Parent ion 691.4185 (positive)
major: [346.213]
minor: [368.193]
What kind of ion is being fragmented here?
[2M+H]+
Give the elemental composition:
C19H27N3O3
Annotate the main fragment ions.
346.213 C19H28N3O3+
Instrument:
Bruker timsTOF Pro 2
CE:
20 eV
CCS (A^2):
261.5
